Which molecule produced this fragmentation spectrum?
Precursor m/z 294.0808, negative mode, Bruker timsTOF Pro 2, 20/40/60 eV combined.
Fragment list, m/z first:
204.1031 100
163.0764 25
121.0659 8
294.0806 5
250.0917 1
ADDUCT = [M-H]-
FRAGMENTS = 204.1031 C12H14NO2-, 121.0659 C8H9O-
FORMULA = C14H17NO4S
RDBE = 7
SMILES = COCc1ccc(C(=O)NC2(C(=O)O)CCSC2)cc1
